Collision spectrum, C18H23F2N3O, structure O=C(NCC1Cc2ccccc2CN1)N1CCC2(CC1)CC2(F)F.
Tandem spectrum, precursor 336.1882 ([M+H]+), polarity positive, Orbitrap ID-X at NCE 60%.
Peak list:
{"MZ": [105.0695, 85.0392, 117.0695, 144.0803, 146.0958, 129.0694, 189.1018, 109.0445, 111.0601, 91.0539, 148.0926],
 "relInt": [100, 54, 26, 23, 21, 17, 13, 10, 9, 8, 5],
 "label": ["C8H9+", "C3H5N2O+", "C9H9+", "C10H10N+", "C10H12N+", "C10H9+", "C11H13N2O+", "C7H6F+", "C7H8F+", "C7H7+", "C7H12F2N+"]}
